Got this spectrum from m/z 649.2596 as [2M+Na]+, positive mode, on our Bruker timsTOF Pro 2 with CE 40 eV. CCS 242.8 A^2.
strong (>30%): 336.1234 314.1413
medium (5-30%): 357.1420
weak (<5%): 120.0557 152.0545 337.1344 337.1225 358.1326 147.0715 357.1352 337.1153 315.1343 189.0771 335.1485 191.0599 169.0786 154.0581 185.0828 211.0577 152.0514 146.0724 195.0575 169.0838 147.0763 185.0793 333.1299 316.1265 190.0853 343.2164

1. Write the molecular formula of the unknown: C16H16FN5O
2. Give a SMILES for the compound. C(NC(=O)NC(C)c1nnc2ccccn12)c1ccc(F)cc1
3. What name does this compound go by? 1-[(4-fluorophenyl)methyl]-3-(1-{[1,2,4]triazolo[4,3-a]pyridin-3-yl}ethyl)urea
